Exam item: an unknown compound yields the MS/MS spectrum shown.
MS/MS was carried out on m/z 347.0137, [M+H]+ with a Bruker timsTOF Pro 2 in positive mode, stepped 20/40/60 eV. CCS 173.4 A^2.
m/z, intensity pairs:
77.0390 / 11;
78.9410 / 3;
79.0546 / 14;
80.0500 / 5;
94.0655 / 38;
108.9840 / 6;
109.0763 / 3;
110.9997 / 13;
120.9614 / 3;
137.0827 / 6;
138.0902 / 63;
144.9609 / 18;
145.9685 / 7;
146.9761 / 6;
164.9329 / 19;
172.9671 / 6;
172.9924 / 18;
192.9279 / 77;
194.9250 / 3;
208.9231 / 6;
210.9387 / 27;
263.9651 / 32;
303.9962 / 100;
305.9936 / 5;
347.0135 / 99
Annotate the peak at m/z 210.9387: C6H5Cl2O2S+. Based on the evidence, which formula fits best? C12H12Cl2N4O2S. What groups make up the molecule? sulfone, benzene ring, aryl chloride. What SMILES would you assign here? CC(c1nnnn1C1CC1)S(=O)(=O)c1ccc(Cl)c(Cl)c1.
